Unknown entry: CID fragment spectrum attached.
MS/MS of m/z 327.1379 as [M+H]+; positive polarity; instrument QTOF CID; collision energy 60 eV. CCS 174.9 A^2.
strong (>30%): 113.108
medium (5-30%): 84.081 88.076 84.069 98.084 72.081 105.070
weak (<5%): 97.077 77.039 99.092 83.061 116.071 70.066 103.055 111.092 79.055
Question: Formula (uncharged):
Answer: C15H22N2O4S
Question: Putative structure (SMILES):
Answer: Cc1ccc(C)c(S(=O)(=O)N2CCN(C(C)C(=O)O)CC2)c1
